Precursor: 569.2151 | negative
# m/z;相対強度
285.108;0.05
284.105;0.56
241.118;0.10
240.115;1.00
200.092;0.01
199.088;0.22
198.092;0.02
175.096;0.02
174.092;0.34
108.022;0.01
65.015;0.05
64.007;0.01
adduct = [2M-H]-
formula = C15H15N3O3
fragments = 284.105 C15H14N3O3-, 240.115 C14H14N3O-, 174.092 C11H12NO-, 65.015 C3HN2-
smiles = Cc1cccc(C2CC2C(=O)Nc2cc(C(=O)O)[nH]n2)c1
instrument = Bruker timsTOF Pro 2
collision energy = 40 eV
ccs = 238.1
